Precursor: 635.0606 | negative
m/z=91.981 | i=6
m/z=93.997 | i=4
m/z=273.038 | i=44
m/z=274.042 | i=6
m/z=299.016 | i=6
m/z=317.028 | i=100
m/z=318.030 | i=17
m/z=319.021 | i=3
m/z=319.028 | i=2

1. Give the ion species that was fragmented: [2M-H]-
2. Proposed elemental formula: C11H14N2O5S2
3. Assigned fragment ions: 93.997 CH4NO2S-; 91.981 CH2NO2S-
4. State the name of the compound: (2R)-1-[4-(methylsulfamoyl)thiophene-2-carbonyl]pyrrolidine-2-carboxylic acid
5. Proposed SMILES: CNS(=O)(=O)c1csc(C(=O)N2CCCC2C(=O)O)c1
6. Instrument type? Bruker timsTOF Pro 2
7. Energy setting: 40 eV
8. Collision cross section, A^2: 224.0
